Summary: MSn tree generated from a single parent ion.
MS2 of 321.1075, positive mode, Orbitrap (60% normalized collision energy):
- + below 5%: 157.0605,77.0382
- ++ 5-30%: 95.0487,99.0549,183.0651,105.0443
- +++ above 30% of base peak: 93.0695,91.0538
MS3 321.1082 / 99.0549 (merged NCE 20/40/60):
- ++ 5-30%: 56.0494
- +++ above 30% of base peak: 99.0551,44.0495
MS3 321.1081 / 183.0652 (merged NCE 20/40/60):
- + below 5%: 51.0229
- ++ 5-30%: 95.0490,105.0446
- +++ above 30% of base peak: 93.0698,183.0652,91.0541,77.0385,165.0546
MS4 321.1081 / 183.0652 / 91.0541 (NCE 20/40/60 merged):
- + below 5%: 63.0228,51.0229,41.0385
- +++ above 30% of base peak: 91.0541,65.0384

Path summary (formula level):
C15H17N2O6+, minus C11H10O5 gives C4H7N2O+
C15H17N2O6+, minus C6H6N2O2 gives C9H11O4+, minus C2H4O4 gives C7H7+
- Which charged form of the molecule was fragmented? [M+H]+
- Which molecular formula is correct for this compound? C15H16N2O6
- Connectivity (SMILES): Cc1cc(NC(=O)COC(=O)C2C3CC4OC(=O)C2C4C3)no1
